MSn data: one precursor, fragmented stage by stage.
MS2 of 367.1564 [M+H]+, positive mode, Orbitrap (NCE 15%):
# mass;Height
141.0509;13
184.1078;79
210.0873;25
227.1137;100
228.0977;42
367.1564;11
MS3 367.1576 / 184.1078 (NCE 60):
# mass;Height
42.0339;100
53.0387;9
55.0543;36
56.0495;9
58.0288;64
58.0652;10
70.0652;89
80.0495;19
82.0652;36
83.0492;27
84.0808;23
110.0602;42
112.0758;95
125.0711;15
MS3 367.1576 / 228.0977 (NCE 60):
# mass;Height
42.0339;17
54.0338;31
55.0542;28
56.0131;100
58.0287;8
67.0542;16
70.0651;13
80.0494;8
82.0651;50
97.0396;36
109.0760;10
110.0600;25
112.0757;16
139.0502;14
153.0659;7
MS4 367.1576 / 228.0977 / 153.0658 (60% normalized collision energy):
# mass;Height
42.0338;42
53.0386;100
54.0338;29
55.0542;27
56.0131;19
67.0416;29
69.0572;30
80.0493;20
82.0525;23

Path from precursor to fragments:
C17H21F2N4O3+, minus C9H7F2NO gives C8H14N3O2+
FORMULA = C17H20F2N4O3
SMILES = CC(NC(=O)N1CCC2(CC1)NC(=O)N(C)C2=O)c1cccc(F)c1F
